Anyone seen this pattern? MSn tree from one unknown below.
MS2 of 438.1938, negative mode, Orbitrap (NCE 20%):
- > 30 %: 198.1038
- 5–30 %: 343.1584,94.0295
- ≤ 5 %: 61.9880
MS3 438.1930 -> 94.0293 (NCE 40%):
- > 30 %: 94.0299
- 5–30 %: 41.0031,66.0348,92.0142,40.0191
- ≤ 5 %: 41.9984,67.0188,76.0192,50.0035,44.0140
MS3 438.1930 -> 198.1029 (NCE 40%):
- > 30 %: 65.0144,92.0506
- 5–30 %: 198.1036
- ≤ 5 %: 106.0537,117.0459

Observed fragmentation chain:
C26H24N5O2- -(C21H20N4O)-> C5H4NO-
C26H24N5O2- -(C14H12N2O2)-> C12H12N3-
How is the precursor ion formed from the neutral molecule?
[M-H]-
Which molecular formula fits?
C26H25N5O2
Elucidated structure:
O=C(Nc1cc(C2CC2)nn1-c1ccccc1)NC(Cn1ccccc1=O)c1ccccc1
